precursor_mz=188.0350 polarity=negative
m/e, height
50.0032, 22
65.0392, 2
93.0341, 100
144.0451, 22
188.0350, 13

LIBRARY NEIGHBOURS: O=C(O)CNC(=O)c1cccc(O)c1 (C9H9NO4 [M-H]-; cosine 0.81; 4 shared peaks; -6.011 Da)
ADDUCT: [M-H]-
FORMULA: C10H7NO3
FRAGMENTS: 144.0451 C9H6NO-, 93.0341 C6H5O-, 50.0032 C3N-
NEUTRAL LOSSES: CO2 (carbon dioxide) to 144.0451
SMILES: N#CC(=Cc1ccc(O)cc1)C(=O)O
NAME: alpha-cyano-4-hydroxycinnamic acid
INSTRUMENT: Orbitrap ID-X
COLLISION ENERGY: merged NCE 20/30/60
